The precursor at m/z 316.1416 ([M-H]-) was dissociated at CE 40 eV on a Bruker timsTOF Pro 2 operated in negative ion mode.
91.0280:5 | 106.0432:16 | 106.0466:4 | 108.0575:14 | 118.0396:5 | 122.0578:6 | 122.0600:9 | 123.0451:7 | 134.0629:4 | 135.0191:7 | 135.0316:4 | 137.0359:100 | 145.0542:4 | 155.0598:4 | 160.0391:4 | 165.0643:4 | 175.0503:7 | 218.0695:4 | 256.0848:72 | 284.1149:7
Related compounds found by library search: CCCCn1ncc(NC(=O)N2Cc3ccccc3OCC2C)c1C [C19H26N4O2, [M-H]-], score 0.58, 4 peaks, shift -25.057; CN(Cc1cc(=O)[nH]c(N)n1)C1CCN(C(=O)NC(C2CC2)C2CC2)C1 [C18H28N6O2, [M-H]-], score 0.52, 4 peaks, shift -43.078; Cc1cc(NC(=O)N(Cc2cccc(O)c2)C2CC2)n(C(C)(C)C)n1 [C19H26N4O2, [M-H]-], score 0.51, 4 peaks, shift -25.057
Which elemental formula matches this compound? C15H19N5O3
Substructure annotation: amide, methoxy, pyrrolidine
Identify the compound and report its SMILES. c1(C2CC(OC)CN2C(=O)c2coc(C3CCC3)n2)ncn[nH]1
